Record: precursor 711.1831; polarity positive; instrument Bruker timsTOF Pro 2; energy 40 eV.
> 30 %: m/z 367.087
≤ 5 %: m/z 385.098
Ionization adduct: [2M+Na]+. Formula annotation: C18H14F2N2O3.
